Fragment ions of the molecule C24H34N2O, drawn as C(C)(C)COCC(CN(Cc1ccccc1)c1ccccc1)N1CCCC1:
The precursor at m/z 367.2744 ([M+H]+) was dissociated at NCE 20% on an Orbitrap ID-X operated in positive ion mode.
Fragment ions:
TALL: 184.169 [C11H22NO+]. MEDIUM: 84.081 [C5H10N+], 196.112 [C14H14N+], 367.274 [C24H35N2O+]. SHORT: 296.201 [C20H26NO+].
